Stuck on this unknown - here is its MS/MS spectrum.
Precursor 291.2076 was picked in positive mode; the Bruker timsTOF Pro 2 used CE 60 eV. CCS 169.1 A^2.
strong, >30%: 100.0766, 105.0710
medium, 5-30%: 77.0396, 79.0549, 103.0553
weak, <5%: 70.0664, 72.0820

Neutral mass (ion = [M+H]+): 291.2076 - 1.0073 = 290.2003 Da.
9 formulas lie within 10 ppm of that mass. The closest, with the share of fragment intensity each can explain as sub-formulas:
C10H26N8S +0.7 ppm, 72%
C17H26N2O2 +3.1 ppm, 100%
C12H24F2N6 -9.4 ppm, 72%
Consensus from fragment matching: C17H26N2O2 (+3.1 ppm error, RDBE 6).
Candidate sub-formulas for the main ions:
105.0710 C8H9+, loss of C9H18N2O2
103.0553 C8H7+, loss of C9H20N2O2
100.0766 C5H10NO+, loss of C12H17NO; methylene-morpholinium
79.0549 C6H7+, loss of C11H20N2O2
77.0396 C6H5+, loss of C11H22N2O2; phenyl
Which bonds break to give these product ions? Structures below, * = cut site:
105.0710 *Cc1ccc(C)cc1
103.0553 *Cc1ccc(C)cc1
100.0766 *CN1CCOCC1
79.0549 *c1ccc(*)cc1
The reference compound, CCC(Cc1ccc(C)cc1)NC(=O)CN1CCOCC1, has the formula C17H26N2O2.
